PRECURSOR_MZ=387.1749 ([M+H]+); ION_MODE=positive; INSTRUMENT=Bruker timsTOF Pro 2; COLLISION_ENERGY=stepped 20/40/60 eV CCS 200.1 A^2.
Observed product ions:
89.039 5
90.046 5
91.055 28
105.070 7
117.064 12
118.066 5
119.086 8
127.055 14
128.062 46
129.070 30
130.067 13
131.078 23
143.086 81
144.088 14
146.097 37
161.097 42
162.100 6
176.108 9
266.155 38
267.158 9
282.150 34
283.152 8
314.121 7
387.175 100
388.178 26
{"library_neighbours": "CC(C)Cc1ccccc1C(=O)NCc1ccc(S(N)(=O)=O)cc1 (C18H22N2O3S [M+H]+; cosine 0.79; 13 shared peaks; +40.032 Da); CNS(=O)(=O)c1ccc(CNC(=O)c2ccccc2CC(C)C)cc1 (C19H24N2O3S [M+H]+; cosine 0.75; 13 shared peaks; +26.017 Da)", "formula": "C21H26N2O3S", "precursor_ion": "C21H27N2O3S+", "fragments": "266.155 C18H20NO+; 161.097 C11H13O+; 146.097 C10H12N+; 143.086 C11H11+; 128.062 C10H8+", "smiles": "CC(C)Cc1ccccc1C(=O)NCc1ccc(S(=O)(=O)NC2CC2)cc1"}
